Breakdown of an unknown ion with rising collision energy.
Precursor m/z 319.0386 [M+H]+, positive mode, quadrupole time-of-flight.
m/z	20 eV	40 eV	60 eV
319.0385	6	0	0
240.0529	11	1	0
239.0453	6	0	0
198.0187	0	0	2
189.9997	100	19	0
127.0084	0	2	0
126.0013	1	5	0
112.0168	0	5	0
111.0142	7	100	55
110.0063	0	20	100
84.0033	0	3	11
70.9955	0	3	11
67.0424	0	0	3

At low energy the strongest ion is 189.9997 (C6H8NO2S2+), but at high energy 110.0063 (C5H4NS+) outgrows it.
{"fragments": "240.0529 C11H10F2N2S+, 189.9997 C6H8NO2S2+, 111.0142 C5H5NS+, 110.0063 C5H4NS+", "formula": "C12H12F2N2O2S2", "smiles": "N(Cc1csc(CS(C)(=O)=O)n1)c1c(F)cccc1F"}
